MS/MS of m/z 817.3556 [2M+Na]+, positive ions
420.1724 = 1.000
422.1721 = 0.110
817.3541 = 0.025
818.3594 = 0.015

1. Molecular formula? C22H27N3O2S
2. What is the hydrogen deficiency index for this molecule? 11
3. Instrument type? Bruker timsTOF Pro 2
4. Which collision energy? 20/40/60 eV combined
5. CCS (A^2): 281.1
